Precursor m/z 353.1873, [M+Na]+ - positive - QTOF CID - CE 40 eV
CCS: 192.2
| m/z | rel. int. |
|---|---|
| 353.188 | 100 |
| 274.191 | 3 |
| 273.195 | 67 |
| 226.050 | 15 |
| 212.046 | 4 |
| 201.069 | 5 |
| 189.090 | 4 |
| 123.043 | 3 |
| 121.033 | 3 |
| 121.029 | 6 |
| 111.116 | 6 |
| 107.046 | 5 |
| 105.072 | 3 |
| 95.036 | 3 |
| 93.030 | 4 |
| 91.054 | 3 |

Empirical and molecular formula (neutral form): C16H30N2O3S. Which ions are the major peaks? 273.195 C15H26N2NaO+; 226.050 C8H13NNaO3S+; 201.069 C8H13N2O2S+; 121.033 C4H9O2S+; 111.116 C8H15+; 107.046 C5H8NaO+; 95.036 C5H5NO+. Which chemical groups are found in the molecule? sulfone, urea. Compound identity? 3-(3,4-dimethylcyclohexyl)-1-[(1s,4s)-4-methanesulfonylcyclohexyl]urea. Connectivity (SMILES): N(C(=O)NC1CCC(C)C(C)C1)C1CCC(S(C)(=O)=O)CC1.
